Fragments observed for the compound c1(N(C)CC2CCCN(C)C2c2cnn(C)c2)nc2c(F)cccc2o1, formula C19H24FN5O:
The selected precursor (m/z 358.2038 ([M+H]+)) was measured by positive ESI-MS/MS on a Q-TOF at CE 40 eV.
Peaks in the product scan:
strong (>30%): 135.0925 179.0624
medium (5-30%): 95.0611 110.0972 138.0361 149.1082 161.1079 192.1503 317.1779 327.1613
weak (<5%): 94.0658 96.0812 108.0816 167.0620 286.1355
